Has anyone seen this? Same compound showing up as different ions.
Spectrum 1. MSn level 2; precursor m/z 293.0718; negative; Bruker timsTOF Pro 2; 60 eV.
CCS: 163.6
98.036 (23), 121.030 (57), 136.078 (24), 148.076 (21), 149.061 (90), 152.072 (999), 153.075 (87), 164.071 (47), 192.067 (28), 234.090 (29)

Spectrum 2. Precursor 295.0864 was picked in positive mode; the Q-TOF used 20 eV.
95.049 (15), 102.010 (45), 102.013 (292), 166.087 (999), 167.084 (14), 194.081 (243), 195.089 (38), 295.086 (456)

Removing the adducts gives 294.0791 from 293.0718 as [M-H]-; 294.0791 from 295.0864 as [M+H]+.
Which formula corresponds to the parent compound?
C12H14N4O3S
Which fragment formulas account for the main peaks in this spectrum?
from the [M-H]- precursor, 164.071 C9H10NO2-, 152.072 C8H10NO2-, 149.061 C9H9O2-, 121.030 C7H5O2-
Molecular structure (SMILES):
O=C(CN1C(=O)C2CCCCC2C1=O)Nc1nncs1
